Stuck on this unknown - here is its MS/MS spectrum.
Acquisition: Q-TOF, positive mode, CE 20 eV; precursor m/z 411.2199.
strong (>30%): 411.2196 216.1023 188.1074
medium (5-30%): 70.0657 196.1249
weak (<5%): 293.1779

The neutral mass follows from [M+H]+ as 411.2199 - 1.0073 = 410.2126 Da.
Of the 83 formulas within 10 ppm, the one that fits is C23H27FN4O2 (+2.0 ppm, RDBE 12).
Major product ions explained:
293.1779 C15H22FN4O+, loss of C8H6O
216.1023 C13H14NO2+, loss of C10H14FN3
196.1249 C10H15FN3+, loss of C13H13NO2
188.1074 C12H14NO+, loss of C11H14FN3O
70.0657 C4H8N+, loss of C19H20FN3O2; pyrrolinium (proline/pyrrolidine immonium)
Proposed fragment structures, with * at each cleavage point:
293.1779 *N1CCCC1C(=O)N1CCCN(c2ncccc2F)CC1
216.1023 *C(=O)C1CCCN1C(=O)Cc1ccccc1
196.1249 *N1CCCN(c2ncccc2F)CC1
188.1074 *C1CCCN1C(=O)Cc1ccccc1
Final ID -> O=C(C1CCCN1C(=O)Cc1ccccc1)N1CCCN(c2ncccc2F)CC1 | C23H27FN4O2
Be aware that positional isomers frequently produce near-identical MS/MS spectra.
